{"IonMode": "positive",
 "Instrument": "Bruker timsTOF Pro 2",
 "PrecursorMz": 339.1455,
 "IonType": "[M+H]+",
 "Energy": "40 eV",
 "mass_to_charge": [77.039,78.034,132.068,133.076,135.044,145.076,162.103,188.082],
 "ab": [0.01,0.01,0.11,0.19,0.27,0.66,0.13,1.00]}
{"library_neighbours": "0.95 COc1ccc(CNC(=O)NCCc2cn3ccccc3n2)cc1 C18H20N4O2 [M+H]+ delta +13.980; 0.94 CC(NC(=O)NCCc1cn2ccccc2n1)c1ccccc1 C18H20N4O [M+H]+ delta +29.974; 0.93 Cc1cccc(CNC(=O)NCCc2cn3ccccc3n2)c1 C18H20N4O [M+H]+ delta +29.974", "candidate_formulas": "C17H26Cl2F2 (+0.8 ppm), C18H18N4O3 (+1.0 ppm), C15H25ClF2N2S (-3.8 ppm), C13H24FN2O5P (-7.3 ppm); 56 CHNOPSFCl formulas within 10 ppm", "formula": "C18H18N4O3", "precursor_ion": "C18H19N4O3+", "fragments": "188.082 C10H10N3O+; 162.103 C9H12N3+; 145.076 C9H9N2+; 135.044 C8H7O2+; 133.076 C8H9N2+", "diagnostic_ions": "135.044 = methylenedioxybenzyl or methoxybenzoyl", "groups": "urea; benzene ring; pyridine; imidazole", "smiles": "O=C(NCCc1cn2ccccc2n1)NCc1ccc2c(c1)OCO2"}
